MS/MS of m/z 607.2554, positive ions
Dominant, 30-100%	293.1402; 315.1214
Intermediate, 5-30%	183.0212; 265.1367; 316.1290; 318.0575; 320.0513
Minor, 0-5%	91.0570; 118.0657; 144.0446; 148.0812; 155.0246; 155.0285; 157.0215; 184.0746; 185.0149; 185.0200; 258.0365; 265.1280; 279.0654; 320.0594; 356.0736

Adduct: [2M+Na]+
State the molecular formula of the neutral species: C17H16N4O
What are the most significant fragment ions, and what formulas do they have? 315.1214 C17H16N4NaO+
Molecular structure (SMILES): Cc1ccc(C)c(NC(=O)c2cccc(-n3ccnn3)c2)c1
Instrument: Bruker timsTOF Pro 2
Collision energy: 40 eV
CCS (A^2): 235.0
